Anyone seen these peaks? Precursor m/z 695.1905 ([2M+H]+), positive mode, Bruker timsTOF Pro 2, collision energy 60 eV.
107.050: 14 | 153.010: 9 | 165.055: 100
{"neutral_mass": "347.0924", "formula": "C18H18ClNO4", "fragments": "165.055 C9H9O3+, 153.010 C8H6ClO+, 107.050 C7H7O+", "diagnostic_ions": "107.050 = hydroxybenzyl", "rdbe": "10", "smiles": "Cc1ccc(C(=O)N(C)Cc2ccc(OCC(=O)O)cc2)cc1Cl"}
